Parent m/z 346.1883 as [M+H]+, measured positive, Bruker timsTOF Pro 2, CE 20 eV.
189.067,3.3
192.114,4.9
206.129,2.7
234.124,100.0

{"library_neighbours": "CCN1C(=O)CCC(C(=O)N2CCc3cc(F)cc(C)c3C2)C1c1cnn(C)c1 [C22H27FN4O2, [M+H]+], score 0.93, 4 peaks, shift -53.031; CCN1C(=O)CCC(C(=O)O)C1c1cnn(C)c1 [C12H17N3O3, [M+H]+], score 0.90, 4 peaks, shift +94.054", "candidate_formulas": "C17H23N5O3 (+2.7 ppm), C14H27ClF3N3O (+4.5 ppm), C16H27NO7 (+6.6 ppm), C10H28N5O6P (+9.6 ppm); 37 CHNOPSFCl formulas within 10 ppm", "formula": "C17H23N5O3", "fragments": "234.124 C12H16N3O2+, 192.114 C10H14N3O+, 189.067 C10H9N2O2+", "smiles": "Cn1cc(C2C(C(=O)N(C)Cc3ccon3)CCC(=O)N2CC)cn1"}
